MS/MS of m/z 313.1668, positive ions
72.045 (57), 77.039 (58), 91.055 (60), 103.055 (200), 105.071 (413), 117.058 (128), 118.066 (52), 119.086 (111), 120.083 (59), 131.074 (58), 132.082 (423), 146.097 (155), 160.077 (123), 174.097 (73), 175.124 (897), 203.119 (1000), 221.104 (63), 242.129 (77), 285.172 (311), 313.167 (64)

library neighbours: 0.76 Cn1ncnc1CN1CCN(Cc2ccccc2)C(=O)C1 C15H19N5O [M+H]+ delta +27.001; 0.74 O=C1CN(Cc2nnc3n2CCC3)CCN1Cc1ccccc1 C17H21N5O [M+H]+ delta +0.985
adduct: [M+H]+
formula: C17H20N4O2
precursor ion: C17H21N4O2+
fragments: 203.119 C12H15N2O+; 175.124 C11H15N2+; 132.082 C9H10N+
diagnostic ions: 91.055 = benzyl/tropylium
smiles: C1(c2ccccc2C)C(=O)NCCN1Cc1noc(C2CC2)n1
instrument: Bruker timsTOF Pro 2
collision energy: 20/40/60 eV combined
ccs: 175.3
